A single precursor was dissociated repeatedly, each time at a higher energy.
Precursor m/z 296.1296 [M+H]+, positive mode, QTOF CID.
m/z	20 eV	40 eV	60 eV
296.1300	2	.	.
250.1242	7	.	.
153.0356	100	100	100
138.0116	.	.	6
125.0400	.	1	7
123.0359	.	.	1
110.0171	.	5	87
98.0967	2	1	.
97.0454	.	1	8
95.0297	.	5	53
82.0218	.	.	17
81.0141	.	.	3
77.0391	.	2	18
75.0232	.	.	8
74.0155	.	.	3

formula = C15H18FNO4
smiles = COc1ccc(C(=O)N2CCCC(C)C2C(=O)O)c(F)c1
